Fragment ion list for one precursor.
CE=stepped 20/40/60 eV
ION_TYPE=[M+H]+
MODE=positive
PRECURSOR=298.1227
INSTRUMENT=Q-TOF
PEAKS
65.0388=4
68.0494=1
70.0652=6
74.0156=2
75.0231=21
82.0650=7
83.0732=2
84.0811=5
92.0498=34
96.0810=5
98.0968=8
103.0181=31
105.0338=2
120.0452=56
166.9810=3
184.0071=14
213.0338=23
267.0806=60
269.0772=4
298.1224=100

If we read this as [M+H]+, the neutral should be 298.1227 - 1.0073 = 297.1154 Da.
Formula: C13H19N3O3S, +2.4 ppm, RDBE 6 (one of 31 candidates at 10 ppm).
Working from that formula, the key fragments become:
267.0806 C12H15N2O3S+, loss of methylamine (CH5N)
213.0338 C8H9N2O3S+, loss of C5H11N
184.0071 C7H6NO3S+, loss of C6H14N2
120.0452 C7H6NO+, loss of C6H14N2O2S
103.0181 C7H3O+, loss of C6H17N3O2S
92.0498 C6H6N+, loss of C7H14N2O3S
75.0231 C6H3+, loss of C7H17N3O3S
Matched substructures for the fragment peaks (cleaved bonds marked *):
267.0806 *CC1CCCN1S(=O)(=O)c1cccc(C(N)=O)c1
213.0338 *CN(*)S(=O)(=O)c1cccc(C(N)=O)c1
184.0071 *S(=O)(=O)c1cccc(C(N)=O)c1
120.0452 *c1cccc(C(N)=O)c1
Identity: 3-({2-[(methylamino)methyl]pyrrolidin-1-yl}sulfonyl)benzamide, C13H19N3O3S, structure NC(=O)c1cccc(S(=O)(=O)N2CCCC2CNC)c1.
